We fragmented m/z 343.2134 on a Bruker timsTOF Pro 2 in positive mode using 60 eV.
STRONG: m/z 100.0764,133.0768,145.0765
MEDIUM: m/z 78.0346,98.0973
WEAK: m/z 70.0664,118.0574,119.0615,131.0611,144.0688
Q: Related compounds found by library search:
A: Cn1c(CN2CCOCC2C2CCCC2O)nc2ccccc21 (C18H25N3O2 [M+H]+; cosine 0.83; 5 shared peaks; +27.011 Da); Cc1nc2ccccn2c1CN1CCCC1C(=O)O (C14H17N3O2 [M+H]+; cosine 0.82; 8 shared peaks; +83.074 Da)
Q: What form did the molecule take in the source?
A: [M+H]+
Q: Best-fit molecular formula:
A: C19H26N4O2
Q: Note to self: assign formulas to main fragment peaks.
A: 145.0765 C9H9N2+, 133.0768 C8H9N2+, 100.0764 C5H10NO+
Q: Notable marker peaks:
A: 100.0764 = methylene-morpholinium
Q: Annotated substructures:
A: amide; tertiary amine; pyridine; piperidine; morpholine; imidazole
Q: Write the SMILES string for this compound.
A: Cc1nc2ccccn2c1CN1CCCCC1C(=O)N1CCOCC1
Q: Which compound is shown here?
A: 4-[1-({2-methylimidazo[1,2-a]pyridin-3-yl}methyl)piperidine-2-carbonyl]morpholine
